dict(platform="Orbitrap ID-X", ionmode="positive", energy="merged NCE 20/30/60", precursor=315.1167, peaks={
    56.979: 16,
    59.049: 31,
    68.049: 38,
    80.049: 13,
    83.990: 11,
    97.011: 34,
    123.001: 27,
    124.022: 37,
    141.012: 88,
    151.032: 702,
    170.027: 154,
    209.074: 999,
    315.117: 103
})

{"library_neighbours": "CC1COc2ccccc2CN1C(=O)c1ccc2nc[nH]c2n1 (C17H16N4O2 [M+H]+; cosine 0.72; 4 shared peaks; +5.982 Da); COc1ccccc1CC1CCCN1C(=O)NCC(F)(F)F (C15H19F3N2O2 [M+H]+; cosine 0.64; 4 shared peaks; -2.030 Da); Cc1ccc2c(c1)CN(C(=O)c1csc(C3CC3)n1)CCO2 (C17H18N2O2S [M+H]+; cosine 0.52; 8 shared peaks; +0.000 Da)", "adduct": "[M+H]+", "candidate_formulas": "C17H18N2O2S (+1.7 ppm), C22H15FO (-4.0 ppm), C12H19ClN6S (+4.4 ppm); 25 CHNOPSFCl formulas within 5 ppm", "formula": "C17H18N2O2S", "rdbe": "10", "smiles": "CC1COc2ccccc2CN1C(=O)c1csc(C2CC2)n1", "name": "4-(2-cyclopropyl-1,3-thiazole-4-carbonyl)-3-methyl-2,3,4,5-tetrahydro-1,4-benzoxazepine"}
